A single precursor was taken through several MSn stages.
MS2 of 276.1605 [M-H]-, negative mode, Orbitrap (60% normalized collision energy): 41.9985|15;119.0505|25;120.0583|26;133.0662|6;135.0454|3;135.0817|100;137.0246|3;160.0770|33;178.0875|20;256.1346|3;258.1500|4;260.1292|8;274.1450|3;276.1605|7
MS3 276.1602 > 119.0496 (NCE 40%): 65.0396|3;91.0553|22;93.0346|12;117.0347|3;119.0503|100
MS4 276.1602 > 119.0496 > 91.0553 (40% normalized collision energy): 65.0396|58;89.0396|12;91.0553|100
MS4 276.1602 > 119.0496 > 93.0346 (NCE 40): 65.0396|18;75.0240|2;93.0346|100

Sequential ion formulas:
C16H22NO3- -(C8H15NO2)-> C8H7O- -(CO)-> C7H7-
C16H22NO3- -(C8H15NO2)-> C8H7O- -(C2H2)-> C6H5O-
Formula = C16H23NO3
Smiles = C1CCCC(NC(=O)c2ccc(C(C)C)cc2O)C1O
